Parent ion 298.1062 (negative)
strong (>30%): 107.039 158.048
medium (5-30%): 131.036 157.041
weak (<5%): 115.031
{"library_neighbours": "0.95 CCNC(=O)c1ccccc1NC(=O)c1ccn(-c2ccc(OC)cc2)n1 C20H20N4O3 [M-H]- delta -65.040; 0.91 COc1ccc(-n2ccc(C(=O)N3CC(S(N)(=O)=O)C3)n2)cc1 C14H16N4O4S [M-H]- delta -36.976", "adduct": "[M-H]-", "formula": "C13H13N7O2", "fragments": "157.041 C9H5N2O-", "smiles": "O(C)c1ccc(-n2ccc(C(=O)NCc3nnn[nH]3)n2)cc1", "instrument": "Bruker timsTOF Pro 2", "collision_energy": "60 eV", "ccs": "183.2"}
